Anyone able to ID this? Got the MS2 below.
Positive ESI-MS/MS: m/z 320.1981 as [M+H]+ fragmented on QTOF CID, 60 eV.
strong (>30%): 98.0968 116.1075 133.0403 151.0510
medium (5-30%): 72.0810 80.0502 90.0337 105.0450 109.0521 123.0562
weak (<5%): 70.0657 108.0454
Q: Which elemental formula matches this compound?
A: C17H25N3O3
Q: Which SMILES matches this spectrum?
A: CC1CN(C(=O)NCc2ccnc(OCC3CC3)c2)CCCO1
